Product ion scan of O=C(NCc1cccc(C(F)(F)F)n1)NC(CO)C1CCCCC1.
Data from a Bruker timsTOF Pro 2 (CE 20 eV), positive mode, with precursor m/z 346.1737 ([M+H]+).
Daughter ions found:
346.174  7; 203.043  6; 177.064  100; 144.139  15
Collision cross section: 180.2
